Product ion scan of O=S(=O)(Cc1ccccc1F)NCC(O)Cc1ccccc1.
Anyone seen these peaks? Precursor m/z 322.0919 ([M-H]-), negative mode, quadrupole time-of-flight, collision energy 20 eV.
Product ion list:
162.056 (430), 168.013 (263), 173.008 (162), 230.030 (999), 236.108 (396), 254.119 (327), 304.082 (419), 322.092 (954)
